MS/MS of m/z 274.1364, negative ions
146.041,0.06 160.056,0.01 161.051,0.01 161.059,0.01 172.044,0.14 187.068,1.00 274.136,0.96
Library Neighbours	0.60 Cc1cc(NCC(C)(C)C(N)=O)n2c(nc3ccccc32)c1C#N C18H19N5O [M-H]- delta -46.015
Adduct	[M-H]-
Candidate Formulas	C7H20ClF2N7 (0.0 ppm), C15H18FN3O (+1.0 ppm), C12H19F2N3O2 (-3.1 ppm), C10H18F5N3 (+5.8 ppm), C10H21N5O2S (+7.6 ppm); 12 CHNOPSFCl formulas within 10 ppm
Formula	C15H18FN3O
Precursor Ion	C15H17FN3O-
Fragments	187.068 C11H8FN2-, 172.044 C10H5FN2-, 146.041 C9H5FN-
Smiles	CCN(C)C(=O)C(C)Nc1ccnc2cc(F)ccc12
Instrument	Bruker timsTOF Pro 2
Collision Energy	20 eV
Ccs	163.1
